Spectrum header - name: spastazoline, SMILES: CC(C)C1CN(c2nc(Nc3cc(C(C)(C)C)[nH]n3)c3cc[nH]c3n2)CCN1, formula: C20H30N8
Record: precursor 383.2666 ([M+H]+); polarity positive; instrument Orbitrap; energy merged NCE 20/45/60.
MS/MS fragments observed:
MZ=383.267, ab=96
MZ=298.178, ab=100
MZ=284.162, ab=18
MZ=282.147, ab=12
MZ=272.162, ab=24
MZ=242.115, ab=43
MZ=215.048, ab=13
MZ=176.093, ab=13
